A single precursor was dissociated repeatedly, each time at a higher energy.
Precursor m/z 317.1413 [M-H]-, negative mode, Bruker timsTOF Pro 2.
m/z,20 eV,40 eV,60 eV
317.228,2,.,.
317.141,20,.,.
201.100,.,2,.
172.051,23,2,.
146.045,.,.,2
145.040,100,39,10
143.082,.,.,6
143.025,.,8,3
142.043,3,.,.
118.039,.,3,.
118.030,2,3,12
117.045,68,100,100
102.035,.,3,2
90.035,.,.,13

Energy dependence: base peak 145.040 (C8H5N2O-) at low CE -> 117.045 (C7H5N2-) at high CE.
1. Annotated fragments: 172.051 C9H6N3O-, 145.040 C8H5N2O-, 117.045 C7H5N2-, 90.035 C6H4N-
2. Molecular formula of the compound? C19H18N4O
3. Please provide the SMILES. CC(C)c1ccc(-c2noc(CNc3ccc(C#N)cc3)n2)cc1
